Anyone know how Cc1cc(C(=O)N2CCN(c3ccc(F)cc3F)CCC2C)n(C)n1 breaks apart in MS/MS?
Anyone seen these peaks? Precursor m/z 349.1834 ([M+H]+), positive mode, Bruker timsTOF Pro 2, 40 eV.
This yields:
97.0763 36
123.0557 999
142.0468 46
166.0981 442
211.0683 97
349.1834 101
CCS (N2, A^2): 179.1
